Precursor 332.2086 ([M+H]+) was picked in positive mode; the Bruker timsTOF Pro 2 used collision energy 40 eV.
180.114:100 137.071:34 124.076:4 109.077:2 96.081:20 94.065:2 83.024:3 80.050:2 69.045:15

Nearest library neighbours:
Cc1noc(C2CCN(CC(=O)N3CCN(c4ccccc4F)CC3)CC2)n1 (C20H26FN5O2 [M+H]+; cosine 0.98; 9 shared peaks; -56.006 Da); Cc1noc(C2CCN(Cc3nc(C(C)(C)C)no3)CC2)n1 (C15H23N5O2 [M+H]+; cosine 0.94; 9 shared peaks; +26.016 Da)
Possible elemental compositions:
C12H28F3N5S (-1.3 ppm), C17H25N5O2 (+1.5 ppm), C11H27F2N5O4 (-5.4 ppm), C15H24F3N5 (+8.9 ppm), C12H23F2N9 (-9.4 ppm); 16 CHNOPSFCl formulas within 10 ppm
Give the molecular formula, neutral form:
C17H25N5O2
Main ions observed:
180.114 C9H14N3O+; 137.071 C7H9N2O+; 124.076 C7H10NO+; 96.081 C6H10N+; 69.045 C3H5N2+
Count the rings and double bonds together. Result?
8
Best-matching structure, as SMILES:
Cc1noc(C2CCN(CC3CCOC3c3ccnn3C)CC2)n1
Annotated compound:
4-(3-methyl-1,2,4-oxadiazol-5-yl)-1-{[(2R,3S)-2-(1-methyl-1H-pyrazol-5-yl)oxolan-3-yl]methyl}piperidine
